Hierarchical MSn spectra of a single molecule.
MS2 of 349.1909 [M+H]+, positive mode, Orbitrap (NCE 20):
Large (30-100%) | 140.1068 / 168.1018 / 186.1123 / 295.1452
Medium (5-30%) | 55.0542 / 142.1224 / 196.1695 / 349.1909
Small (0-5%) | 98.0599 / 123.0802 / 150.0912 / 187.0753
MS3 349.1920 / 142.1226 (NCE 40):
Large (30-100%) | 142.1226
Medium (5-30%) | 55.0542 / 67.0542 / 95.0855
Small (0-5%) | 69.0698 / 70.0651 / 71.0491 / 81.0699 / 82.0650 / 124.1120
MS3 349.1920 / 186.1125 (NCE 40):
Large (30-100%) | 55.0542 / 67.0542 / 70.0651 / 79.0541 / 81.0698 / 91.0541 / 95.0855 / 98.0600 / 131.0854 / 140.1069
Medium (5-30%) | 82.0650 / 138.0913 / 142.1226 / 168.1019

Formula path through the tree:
C19H26FN2O3+, minus C11H10FNO2 gives C8H16NO+
formula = C19H25FN2O3
smiles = O=C(Nc1cc(F)ccc1OCC1CC1)N1CCC(C2CCOC2)C1
